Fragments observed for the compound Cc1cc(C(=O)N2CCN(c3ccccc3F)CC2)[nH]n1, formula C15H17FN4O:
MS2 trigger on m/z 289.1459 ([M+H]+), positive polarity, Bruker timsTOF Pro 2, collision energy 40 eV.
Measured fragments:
# abundant (>30%)
109.0401 [C5H5N2O+]
# less abundant (5-30%)
138.0718 [C8H9FN+],181.1142 [C10H14FN2+]
# low abundance (<5%)
108.0561 [C5H6N3+],178.0979 [C9H12N3O+],246.1032 [C13H13FN3O+]
